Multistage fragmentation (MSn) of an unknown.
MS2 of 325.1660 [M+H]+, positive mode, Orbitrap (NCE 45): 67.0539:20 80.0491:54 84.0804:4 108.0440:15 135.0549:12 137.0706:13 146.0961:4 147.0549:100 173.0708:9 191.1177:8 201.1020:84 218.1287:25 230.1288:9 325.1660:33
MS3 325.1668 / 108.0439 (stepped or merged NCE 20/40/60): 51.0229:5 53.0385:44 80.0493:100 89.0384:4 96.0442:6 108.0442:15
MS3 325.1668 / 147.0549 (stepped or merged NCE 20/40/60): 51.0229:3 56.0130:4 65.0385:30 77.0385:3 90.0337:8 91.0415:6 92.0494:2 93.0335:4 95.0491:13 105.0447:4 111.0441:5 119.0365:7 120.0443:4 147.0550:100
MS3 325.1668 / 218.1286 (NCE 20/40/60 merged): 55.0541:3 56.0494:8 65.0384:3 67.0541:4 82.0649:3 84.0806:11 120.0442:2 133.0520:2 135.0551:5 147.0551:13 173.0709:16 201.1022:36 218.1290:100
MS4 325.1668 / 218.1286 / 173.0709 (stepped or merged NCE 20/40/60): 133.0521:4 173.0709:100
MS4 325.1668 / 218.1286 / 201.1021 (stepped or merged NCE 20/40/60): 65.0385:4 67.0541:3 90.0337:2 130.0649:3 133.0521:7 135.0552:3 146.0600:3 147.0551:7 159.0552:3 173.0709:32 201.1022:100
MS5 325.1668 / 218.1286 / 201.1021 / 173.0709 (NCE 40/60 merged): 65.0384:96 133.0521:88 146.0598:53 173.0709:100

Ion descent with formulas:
C18H21N4O2+, minus C12H15N3O gives C6H6NO+
C18H21N4O2+, minus C10H14N2O gives C8H7N2O+
C18H21N4O2+, minus C6H5NO gives C12H16N3O+, minus C2H7N gives C10H9N2O+
C18H21N4O2+, minus C6H5NO gives C12H16N3O+, minus H3N gives C12H13N2O+, minus C2H4 gives C10H9N2O+
{"formula": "C18H20N4O2", "smiles": "O=C(Cn1cccc1)NCC1CCCN1c1nc2ccccc2o1"}
